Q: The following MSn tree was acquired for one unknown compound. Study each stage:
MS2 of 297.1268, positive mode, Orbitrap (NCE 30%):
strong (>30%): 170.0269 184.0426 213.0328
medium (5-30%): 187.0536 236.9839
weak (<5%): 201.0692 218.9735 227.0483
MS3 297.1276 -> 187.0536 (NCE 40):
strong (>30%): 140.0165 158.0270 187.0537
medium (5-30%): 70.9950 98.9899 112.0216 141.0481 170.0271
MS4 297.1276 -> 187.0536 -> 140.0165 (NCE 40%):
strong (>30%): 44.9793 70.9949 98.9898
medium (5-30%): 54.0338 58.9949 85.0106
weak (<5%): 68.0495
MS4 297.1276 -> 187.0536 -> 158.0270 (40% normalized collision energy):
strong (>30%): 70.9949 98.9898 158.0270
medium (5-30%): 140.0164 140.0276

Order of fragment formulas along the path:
C14H21N2O3S+ -(C7H10O)-> C7H11N2O2S+ -(CH5NO)-> C6H6NOS+
C14H21N2O3S+ -(C7H10O)-> C7H11N2O2S+ -(CH3N)-> C6H8NO2S+
Adduct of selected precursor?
[M+H]+
State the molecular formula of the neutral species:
C14H20N2O3S
Structure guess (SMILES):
COC(=O)c1nc(CCNC(=O)C(C)C2CC2)sc1C
